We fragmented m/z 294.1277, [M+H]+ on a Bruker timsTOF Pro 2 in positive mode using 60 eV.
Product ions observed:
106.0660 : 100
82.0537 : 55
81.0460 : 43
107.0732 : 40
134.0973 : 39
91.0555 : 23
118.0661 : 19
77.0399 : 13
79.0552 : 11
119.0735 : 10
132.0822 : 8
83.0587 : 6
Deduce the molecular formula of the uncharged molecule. C14H19N3O2S. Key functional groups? aniline nitrogen, sulfonamide, benzene ring, pyrazole. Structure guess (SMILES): O=S(=O)(c1cnn(C)c1)N(c1ccccc1C)C(C)C. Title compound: 1-methyl-N-(2-methylphenyl)-N-(propan-2-yl)-1H-pyrazole-4-sulfonamide.
